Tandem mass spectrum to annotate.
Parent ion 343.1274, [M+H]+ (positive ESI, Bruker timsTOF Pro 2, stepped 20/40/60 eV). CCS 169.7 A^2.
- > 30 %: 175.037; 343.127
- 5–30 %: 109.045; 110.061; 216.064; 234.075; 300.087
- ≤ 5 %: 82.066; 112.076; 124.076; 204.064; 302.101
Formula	C16H17F3N2O3
Smiles	Cc1noc(C)c1CN(C)C(=O)Cc1ccc(OC(F)(F)F)cc1
